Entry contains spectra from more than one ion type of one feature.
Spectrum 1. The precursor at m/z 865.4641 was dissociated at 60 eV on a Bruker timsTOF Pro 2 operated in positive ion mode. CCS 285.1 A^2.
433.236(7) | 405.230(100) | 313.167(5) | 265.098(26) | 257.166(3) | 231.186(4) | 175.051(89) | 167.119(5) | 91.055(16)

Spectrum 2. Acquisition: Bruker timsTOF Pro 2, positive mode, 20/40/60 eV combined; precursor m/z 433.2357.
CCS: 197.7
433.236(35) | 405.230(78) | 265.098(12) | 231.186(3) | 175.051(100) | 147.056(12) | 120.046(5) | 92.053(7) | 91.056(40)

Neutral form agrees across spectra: 432.2284 from 865.4641 as [2M+H]+; 432.2284 from 433.2357 as [M+H]+.
FORMULA	C24H28N6O2
FRAGMENTS	from the [M+H]+ precursor, 120.046 C7H6NO+; 91.056 C7H7+
NAME	2-benzyl-8-[4-methoxy-3-(1H-1,2,3,4-tetrazol-1-yl)benzoyl]-2,8-diazaspiro[4.5]decane
SMILES	COc1ccc(C(=O)N2CCC3(CCN(Cc4ccccc4)C3)CC2)cc1-n1cnnn1
